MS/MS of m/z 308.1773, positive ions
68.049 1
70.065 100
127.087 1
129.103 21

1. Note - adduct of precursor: [M+H]+
2. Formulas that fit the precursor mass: C9H22FN9S (-0.9 ppm), C16H22FN3O2 (+1.4 ppm), C11H25N5O3S (+7.2 ppm), C14H21F4N3 (+9.3 ppm); 15 CHNOPSFCl formulas within 10 ppm
3. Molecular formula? C16H22FN3O2
4. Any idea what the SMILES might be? CNC(=O)C1CCCN1C(=O)NCCCc1cccc(F)c1
5. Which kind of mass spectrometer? Bruker timsTOF Pro 2
6. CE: 40 eV
7. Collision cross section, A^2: 165.1
